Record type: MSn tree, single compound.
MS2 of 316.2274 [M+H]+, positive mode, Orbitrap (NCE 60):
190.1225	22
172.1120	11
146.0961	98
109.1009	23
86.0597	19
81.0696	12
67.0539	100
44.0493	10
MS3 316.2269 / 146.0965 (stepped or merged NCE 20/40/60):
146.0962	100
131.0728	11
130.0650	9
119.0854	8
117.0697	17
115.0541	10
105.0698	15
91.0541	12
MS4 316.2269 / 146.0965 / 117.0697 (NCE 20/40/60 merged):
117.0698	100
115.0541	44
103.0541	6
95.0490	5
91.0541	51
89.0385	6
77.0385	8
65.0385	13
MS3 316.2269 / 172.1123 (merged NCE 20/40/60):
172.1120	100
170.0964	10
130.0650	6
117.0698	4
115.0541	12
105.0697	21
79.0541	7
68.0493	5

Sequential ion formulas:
C20H30NO2+, minus C10H18O2 gives C10H12N+, minus CH3N gives C9H9+
C20H30NO2+, minus C8H16O2 gives C12H14N+
What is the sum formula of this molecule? C20H29NO2. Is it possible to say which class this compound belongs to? Organoheterocyclic compounds / Tetrahydroisoquinolines. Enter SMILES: C1(COCC(O)CN2CCc3ccccc3C2)CC2CCC1C2.
